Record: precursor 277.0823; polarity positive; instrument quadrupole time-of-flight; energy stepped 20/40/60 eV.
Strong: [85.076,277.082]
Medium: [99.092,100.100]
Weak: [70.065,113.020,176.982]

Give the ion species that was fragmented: [M+H]+. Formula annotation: C11H14F2N2O2S. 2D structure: CC1CN(S(=O)(=O)c2ccc(F)cc2F)CCN1.
